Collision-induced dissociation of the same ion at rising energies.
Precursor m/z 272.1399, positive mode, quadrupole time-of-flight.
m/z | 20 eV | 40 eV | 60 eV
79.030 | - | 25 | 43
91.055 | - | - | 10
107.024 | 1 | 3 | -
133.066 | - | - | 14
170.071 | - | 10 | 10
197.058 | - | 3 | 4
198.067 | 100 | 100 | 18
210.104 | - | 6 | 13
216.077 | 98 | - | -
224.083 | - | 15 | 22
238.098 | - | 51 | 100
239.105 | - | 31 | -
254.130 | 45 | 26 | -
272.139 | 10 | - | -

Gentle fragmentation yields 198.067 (C11H8N3O+) as the main ion, while stronger fragmentation makes 238.098 (C14H12N3O+) the main ion.
1. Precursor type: [M+H]+
2. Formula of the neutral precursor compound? C15H17N3O2
3. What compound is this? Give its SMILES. CC(C)(C)c1ccc(O)c(NC(=O)c2cnccn2)c1
4. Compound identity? N-(5-tert-butyl-2-hydroxyphenyl)pyrazine-2-carboxamide
